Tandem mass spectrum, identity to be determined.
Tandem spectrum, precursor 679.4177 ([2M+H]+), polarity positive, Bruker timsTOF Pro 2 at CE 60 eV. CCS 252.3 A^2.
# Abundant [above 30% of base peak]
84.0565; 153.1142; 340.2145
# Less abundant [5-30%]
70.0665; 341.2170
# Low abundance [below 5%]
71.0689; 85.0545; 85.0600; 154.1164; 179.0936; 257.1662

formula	C19H25N5O
groups	urea; benzene ring; pyrrolidine
smiles	c1cccc2c1CC(CCNC(=O)N1CCCC1c1nncn1C)C2
